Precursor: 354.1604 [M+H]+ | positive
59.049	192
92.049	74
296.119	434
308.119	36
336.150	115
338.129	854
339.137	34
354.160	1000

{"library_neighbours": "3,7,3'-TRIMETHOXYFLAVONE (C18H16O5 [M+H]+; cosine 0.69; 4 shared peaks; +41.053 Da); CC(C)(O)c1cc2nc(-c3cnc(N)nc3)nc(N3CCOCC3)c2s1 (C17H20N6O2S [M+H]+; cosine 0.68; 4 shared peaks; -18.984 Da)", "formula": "C23H19N3O", "smiles": "CC(C)(O)c1ccc2c(c1)ncn2-c1cccc(-c2ccccc2C#N)c1", "instrument": "Orbitrap ID-X", "collision_energy": "merged NCE 20/60"}
